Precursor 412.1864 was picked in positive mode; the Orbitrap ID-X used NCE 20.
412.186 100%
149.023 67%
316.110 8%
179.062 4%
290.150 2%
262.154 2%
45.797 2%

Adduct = [M+H]+
Formula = C22H25N3O5
Groups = amide; benzene ring; piperidine; pyrrolidine
Smiles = Cc1oc(C2CCN(C(=O)c3ccc4c(c3)OCO4)CC2)nc1C(=O)N1CCCC1
Name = 1-(2H-1,3-BENZODIOXOLE-5-CARBONYL)-4-[5-METHYL-4-(PYRROLIDINE-1-CARBONYL)-1,3-OXAZOL-2-YL]PIPERIDINE
